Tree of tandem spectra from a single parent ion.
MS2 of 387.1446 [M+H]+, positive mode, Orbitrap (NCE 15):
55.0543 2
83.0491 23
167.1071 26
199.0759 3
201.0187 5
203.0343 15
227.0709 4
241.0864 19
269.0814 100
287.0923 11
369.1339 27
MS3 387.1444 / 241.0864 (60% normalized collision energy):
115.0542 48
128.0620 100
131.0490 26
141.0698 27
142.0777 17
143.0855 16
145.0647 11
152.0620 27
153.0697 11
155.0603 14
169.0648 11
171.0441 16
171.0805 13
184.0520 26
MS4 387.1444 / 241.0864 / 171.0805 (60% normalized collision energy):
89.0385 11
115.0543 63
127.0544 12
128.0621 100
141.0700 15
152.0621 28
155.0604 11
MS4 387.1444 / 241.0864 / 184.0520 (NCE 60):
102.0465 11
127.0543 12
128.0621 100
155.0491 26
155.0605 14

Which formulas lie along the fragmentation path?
C21H23O7+, minus C6H10O4 gives C15H13O3+, minus C3H5O gives C12H8O2+
1. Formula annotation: C21H22O7
2. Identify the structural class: Phenylpropanoids and polyketides > Coumarins and derivatives > Furanocoumarins
3. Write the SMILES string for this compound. c1cc(=O)oc2c(OCC(O)C(C)(C)OC(=O)C(C)=CC)c3occc3cc12
